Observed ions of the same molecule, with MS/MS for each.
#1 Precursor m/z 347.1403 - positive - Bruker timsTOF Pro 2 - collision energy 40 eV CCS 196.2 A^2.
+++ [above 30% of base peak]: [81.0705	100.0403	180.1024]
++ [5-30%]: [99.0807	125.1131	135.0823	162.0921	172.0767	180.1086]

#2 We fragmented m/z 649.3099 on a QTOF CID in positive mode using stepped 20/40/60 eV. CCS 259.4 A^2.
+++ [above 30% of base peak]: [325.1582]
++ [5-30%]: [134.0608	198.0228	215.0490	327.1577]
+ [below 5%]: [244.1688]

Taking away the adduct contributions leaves 324.1511 from 347.1403 as [M+Na]+; 324.1513 from 649.3099 as [2M+H]+.
Best-fit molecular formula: C16H24N2O3S. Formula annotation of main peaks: from the [M+Na]+ precursor, 162.0921 C10H12NO+, 81.0705 C6H9+. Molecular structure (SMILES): Cc1ccc(S(N)(=O)=O)c(C(=O)NC2CCC(C)(C)CC2)c1.
